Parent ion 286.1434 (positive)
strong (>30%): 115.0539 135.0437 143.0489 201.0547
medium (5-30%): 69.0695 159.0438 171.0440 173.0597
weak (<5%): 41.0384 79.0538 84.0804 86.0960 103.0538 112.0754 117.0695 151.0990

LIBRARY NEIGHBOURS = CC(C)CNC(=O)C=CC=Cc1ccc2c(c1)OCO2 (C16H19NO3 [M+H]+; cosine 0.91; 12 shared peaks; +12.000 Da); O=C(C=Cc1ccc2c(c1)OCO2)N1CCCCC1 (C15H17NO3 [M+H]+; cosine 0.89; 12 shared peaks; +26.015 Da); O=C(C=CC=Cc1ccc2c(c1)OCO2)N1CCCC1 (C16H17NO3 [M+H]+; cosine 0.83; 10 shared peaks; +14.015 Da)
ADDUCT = [M+H]+
FORMULA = C17H19NO3
PRECURSOR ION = C17H20NO3+
FRAGMENTS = 201.0547 C12H9O3+; 173.0597 C11H9O2+; 171.0440 C11H7O2+; 159.0438 C10H7O2+; 143.0489 C10H7O+; 135.0437 C8H7O2+; 115.0539 C9H7+; 69.0695 C5H9+
DIAGNOSTIC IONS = 84.0804 = tetrahydropyridinium (piperidine type)
CLASS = Alkaloids and derivatives
SMILES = C(=O)(C=CC=Cc1ccc2c(c1)OCO2)N1CCCCC1
NAME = piperine
INSTRUMENT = Orbitrap ID-X
COLLISION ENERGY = 60% (normalized)
